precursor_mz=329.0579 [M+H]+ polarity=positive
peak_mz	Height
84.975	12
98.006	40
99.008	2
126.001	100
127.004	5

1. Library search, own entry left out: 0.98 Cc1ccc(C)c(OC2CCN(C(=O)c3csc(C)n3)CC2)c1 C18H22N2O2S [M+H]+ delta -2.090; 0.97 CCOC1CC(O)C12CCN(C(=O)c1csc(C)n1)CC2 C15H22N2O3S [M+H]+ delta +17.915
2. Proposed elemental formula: C14H11F3N2O2S
3. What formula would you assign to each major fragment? 126.001 C5H4NOS+; 98.006 C4H4NS+
4. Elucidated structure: Cc1nc(C(=O)N2CCOc3ccc(C(F)(F)F)cc32)cs1
5. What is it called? 4-(2-methyl-1,3-thiazole-4-carbonyl)-6-(trifluoromethyl)-3,4-dihydro-2H-1,4-benzoxazine
6. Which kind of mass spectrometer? Bruker timsTOF Pro 2
7. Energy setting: 60 eV
8. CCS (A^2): 166.1
